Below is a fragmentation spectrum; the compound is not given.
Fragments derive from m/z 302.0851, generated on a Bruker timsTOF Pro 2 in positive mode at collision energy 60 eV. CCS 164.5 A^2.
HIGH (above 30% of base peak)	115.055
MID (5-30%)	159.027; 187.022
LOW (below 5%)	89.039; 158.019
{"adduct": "[M+H]+", "neutral_mass": "301.0773", "precursor_ion": "C16H16NO3S+", "fragments": "187.022 C11H7OS+; 159.027 C10H7S+", "formula": "C16H15NO3S", "rdbe": "10", "groups": "carboxylic acid, amide, benzene ring, pyrrolidine, thiophene", "smiles": "O=C(O)C1CCN(C(=O)c2sccc2-c2ccccc2)C1"}
